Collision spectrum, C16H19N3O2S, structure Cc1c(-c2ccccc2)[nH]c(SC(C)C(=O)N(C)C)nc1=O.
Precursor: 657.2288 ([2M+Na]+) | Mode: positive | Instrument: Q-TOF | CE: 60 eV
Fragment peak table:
[122.057 ... 0.05 C5H9NNaO+ | 154.029 ... 0.15 C5H9NNaOS+ | 159.080 ... 0.22 | 295.054 ... 1.00]
CCS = 251.9
